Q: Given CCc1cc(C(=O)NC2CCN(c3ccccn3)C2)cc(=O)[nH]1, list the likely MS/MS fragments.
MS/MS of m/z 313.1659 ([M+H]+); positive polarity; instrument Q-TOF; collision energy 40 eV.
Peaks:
+++ [> 30 %] | 107.061 [C6H7N2+],122.061 [C7H8NO+],147.093 [C9H11N2+],150.055 [C8H8NO2+]
++ [5–30 %] | 78.035 [C5H4N+],119.061 [C7H7N2+],132.069 [C8H8N2+],145.077 [C9H9N2+]
